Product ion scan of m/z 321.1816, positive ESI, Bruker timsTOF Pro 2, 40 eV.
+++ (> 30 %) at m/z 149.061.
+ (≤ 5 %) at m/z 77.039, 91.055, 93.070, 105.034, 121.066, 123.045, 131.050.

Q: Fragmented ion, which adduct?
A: [M+H]+
Q: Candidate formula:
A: C17H24N2O4
Q: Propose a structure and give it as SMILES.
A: CNC(=O)CC1(O)CCCN(Cc2ccc3c(c2)OCCO3)C1
